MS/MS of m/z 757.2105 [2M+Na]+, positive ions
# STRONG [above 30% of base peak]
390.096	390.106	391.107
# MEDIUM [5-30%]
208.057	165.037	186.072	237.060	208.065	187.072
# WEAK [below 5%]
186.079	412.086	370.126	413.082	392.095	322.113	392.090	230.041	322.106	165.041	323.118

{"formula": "C17H21NO6S", "fragments": "208.065 C7H14NO4S+, 208.057 C8H11NNaO4+, 165.037 C9H9OS+", "groups": "carboxylic acid, amide, sulfone, benzene ring, morpholine", "smiles": "O=C(O)C1CN(C(=O)CCS(=O)(=O)c2ccc3c(c2)CCC3)CCO1", "instrument": "Bruker timsTOF Pro 2", "collision_energy": "60 eV", "ccs": "261.5"}
